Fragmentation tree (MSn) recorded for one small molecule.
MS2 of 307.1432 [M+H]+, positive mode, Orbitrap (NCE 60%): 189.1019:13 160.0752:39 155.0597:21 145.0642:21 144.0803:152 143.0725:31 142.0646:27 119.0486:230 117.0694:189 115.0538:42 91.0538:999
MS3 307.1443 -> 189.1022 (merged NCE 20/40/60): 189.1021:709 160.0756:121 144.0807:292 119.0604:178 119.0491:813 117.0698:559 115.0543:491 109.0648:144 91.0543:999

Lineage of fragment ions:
C19H19N2O2+ -(C8H6O)-> C11H13N2O+
Q: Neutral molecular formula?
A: C19H18N2O2
Q: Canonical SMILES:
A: Cc1ccc(-c2cc(CNC(=O)Cc3ccccc3)no2)cc1
